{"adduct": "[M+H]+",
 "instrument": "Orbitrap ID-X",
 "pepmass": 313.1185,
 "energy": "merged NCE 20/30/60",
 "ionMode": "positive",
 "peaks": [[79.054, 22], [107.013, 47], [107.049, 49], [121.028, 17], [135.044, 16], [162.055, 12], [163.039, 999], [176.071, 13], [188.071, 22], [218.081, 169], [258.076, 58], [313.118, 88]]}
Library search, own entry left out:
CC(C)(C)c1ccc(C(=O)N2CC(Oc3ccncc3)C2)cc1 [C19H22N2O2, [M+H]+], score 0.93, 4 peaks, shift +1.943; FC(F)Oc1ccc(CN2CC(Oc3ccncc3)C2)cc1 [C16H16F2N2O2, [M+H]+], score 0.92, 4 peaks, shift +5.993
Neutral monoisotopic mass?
312.1110
So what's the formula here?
C17H16N2O4
Formula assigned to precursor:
C17H17N2O4+
Which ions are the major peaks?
218.081 C12H12NO3+, 163.039 C9H7O3+, 107.049 C7H7O+, 107.013 C6H3O2+
Which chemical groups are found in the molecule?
amide, benzene ring, pyridine
Give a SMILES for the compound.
O=C(c1cccc2c1OCCO2)N1CC(Oc2ccncc2)C1
